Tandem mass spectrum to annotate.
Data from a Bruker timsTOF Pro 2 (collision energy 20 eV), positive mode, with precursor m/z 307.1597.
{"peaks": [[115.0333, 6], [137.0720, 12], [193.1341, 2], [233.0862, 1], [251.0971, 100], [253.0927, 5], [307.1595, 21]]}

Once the [M+H]+ adduct is accounted for, M = 307.1597 - 1.0073 = 306.1524 Da.
Taking C15H22N4OS from the 26 candidates at 10 ppm (+3.2 ppm error, RDBE 7).
MS2 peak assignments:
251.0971 C11H15N4OS+, loss of butene (C4H8)
137.0720 C7H9N2O+, loss of C8H14N2S
115.0333 C4H7N2S+, loss of C11H16N2O
Conclusion: 1-tert-butyl-N-(4-methyl-1,3-thiazol-2-yl)-5-(propan-2-yl)-1H-pyrazole-3-carboxamide, C15H22N4OS, Cc1csc(NC(=O)c2cc(C(C)C)n(C(C)(C)C)n2)n1.
